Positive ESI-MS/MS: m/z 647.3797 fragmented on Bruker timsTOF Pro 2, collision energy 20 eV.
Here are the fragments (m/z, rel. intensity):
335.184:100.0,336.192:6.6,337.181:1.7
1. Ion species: [2M+Na]+
2. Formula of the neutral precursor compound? C18H24N4O
